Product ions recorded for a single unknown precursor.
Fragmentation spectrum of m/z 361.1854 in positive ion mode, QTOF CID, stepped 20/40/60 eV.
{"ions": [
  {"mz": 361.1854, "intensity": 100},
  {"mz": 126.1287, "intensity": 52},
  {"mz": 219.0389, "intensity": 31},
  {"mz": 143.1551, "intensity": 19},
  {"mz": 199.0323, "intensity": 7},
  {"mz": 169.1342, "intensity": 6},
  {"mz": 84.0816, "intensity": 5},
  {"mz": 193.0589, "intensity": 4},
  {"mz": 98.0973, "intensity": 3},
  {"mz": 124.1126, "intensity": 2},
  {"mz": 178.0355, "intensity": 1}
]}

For [M+H]+ the neutral molecule weighs 361.1854 - 1.0073 = 360.1781.
Q: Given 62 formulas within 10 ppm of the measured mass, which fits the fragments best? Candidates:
C9H23F3N10S +0.4 ppm, 95%
C17H27F2N2O2P +0.8 ppm, 100%
C16H23F3N4O2 +2.3 ppm, 100%
C14H20N10O2 +2.9 ppm, 95%
C14H28N6OS2 +4.2 ppm, 95%
Rather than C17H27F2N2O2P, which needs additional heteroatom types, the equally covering C16H23F3N4O2 is selected (+2.3 ppm, RDBE 6).
Main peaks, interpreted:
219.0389 C8H6F3N2O2+, loss of C8H18N2
199.0323 C8H5F2N2O2+, loss of C8H19FN2
169.1342 C9H17N2O+, loss of C7H7F3N2O
143.1551 C8H19N2+, loss of C8H5F3N2O2
126.1287 C8H16N+, loss of C8H8F3N3O2
Interpreted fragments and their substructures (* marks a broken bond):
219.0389 *C(=O)Nc1cnc(C(F)(F)F)cc1OC
169.1342 *C(=O)NC1CCN(CCC)CC1
143.1551 *NC1CCN(CCC)CC1
126.1287 *C1CCN(CCC)CC1
Taken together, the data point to CCCN1CCC(NC(=O)Nc2cnc(C(F)(F)F)cc2OC)CC1 (C16H23F3N4O2).
Some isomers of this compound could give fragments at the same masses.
